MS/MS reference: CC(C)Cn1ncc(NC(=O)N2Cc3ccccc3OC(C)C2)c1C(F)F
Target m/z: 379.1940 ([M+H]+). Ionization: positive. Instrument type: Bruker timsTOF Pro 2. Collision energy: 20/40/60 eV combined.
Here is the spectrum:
379.194(63) (C19H25F2N4O2+)
359.188(100) (C19H24FN4O2+)
339.182(13) (C19H23N4O2+)
253.146(37)
196.089(21)
164.108(20)
140.026(20)
107.050(31)
Ion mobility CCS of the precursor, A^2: 188.0
